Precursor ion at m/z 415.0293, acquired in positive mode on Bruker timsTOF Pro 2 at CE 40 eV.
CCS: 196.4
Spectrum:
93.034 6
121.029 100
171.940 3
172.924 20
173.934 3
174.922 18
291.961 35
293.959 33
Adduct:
[M+H]+
What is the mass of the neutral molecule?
414.0215
Formula, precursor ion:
C19H16BrN2O4+
Product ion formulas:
291.961 C12H7BrNO3+, 173.934 C5H3BrO2+, 172.924 C5H2BrO2+, 121.029 C7H5O2+, 93.034 C6H5O+
m/z 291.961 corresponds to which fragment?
C12H7BrNO3+
For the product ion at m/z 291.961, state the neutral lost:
C7H9NO
Neutral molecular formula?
C19H15BrN2O4
How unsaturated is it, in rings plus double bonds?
13
Can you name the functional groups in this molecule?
amide; methoxy; benzene ring; furan; aryl bromide
Structure, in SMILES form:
COc1ccccc1NC(=O)c1ccc(NC(=O)c2ccc(Br)o2)cc1
